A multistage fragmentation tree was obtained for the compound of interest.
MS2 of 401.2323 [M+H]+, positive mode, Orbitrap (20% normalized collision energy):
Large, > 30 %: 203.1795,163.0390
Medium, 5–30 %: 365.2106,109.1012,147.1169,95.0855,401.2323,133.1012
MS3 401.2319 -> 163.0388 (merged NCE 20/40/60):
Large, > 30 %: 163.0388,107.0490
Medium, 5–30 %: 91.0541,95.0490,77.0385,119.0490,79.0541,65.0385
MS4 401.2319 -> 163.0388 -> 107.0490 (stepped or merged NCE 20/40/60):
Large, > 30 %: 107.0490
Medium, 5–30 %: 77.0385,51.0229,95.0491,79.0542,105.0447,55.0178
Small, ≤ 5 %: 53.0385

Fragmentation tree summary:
C24H33O5+ -(C15H26O2)-> C9H7O3+ -(C2O2)-> C7H7O+
Question: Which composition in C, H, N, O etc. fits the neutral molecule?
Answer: C24H32O5
Question: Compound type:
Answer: Coumarins and derivatives
Question: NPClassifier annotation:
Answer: Shikimates and Phenylpropanoids; Coumarins; Simple coumarins
Question: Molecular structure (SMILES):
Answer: CC1(O)CCC2C(C)(C)C(O)CCC2(C)C1COc1ccc2ccc(=O)oc2c1
Question: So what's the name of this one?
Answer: 7-[(2,6-dihydroxy-2,5,5,8a-tetramethyl-3,4,4a,6,7,8-hexahydro-1H-naphthalen-1-yl)methoxy]chromen-2-one
Question: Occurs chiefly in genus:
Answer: Ferula
